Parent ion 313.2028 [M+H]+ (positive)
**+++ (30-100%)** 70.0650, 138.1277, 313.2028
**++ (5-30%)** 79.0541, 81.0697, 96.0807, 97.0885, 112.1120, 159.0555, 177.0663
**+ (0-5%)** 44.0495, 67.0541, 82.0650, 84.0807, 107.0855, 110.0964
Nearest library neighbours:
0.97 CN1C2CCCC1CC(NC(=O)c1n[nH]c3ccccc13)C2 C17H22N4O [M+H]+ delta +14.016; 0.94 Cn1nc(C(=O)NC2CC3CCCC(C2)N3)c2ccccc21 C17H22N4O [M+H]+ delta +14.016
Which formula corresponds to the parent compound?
C18H24N4O
What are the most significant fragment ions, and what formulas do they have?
159.0555 C9H7N2O+; 138.1277 C9H16N+; 112.1120 C7H14N+; 97.0885 C6H11N+; 96.0807 C6H10N+; 81.0697 C6H9+; 79.0541 C6H7+; 70.0650 C4H8N+
Informative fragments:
84.0807 = tetrahydropyridinium (piperidine type)
Class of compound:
Organoheterocyclic compounds > Benzopyrazoles > Indazoles
Best-matching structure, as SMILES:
CN1C2CCCC1CC(NC(=O)c1nn(C)c3ccccc13)C2
MS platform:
Orbitrap ID-X
CE:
merged NCE 20/45/60
